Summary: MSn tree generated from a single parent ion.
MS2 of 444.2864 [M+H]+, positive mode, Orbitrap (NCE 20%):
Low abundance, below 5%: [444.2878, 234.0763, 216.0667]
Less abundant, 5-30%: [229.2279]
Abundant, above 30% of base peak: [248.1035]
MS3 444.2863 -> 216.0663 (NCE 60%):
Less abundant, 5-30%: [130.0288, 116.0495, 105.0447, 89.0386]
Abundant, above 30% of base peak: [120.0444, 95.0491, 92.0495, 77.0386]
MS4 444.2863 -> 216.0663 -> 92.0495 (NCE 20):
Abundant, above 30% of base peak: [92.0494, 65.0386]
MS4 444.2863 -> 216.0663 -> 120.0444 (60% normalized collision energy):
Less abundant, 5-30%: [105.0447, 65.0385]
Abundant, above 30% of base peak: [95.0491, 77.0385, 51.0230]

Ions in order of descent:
C25H38N3O4+ -(C13H28N2O)-> C12H10NO3+ -(C6H4O3)-> C6H6N+
formula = C25H37N3O4
class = Quinoline carboxamides
smiles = CCCCCCCCCCCCC(=O)NNC(=O)c1c(O)c2ccccc2n(CC)c1=O
